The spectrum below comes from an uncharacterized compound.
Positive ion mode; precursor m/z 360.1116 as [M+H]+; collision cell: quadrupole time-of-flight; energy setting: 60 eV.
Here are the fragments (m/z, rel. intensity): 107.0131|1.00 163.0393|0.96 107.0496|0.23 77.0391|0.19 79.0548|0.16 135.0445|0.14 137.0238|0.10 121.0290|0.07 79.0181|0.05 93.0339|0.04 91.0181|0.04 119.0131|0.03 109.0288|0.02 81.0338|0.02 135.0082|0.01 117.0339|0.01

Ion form [M+H]+; neutral M computed as 360.1116 - 1.0073 = 359.1043.
Elemental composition C18H18ClN3O3 (+1.8 ppm, RDBE 11), picked from 91 formulas within 10 ppm.
What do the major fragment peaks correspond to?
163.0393 C9H7O3+, loss of C9H12ClN3
137.0238 C7H5O3+, loss of C11H14ClN3
135.0445 C8H7O2+, loss of C10H12ClN3O
107.0496 C7H7O+, loss of C11H12ClN3O2
107.0131 C6H3O2+, loss of C12H16ClN3O
79.0548 C6H7+, loss of C12H12ClN3O3
77.0391 C6H5+, loss of C12H14ClN3O3; phenyl
Everything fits O=C(c1cccc2c1OCCO2)N1CCN(c2ccc(Cl)cn2)CC1, a C18H18ClN3O3 molecule.
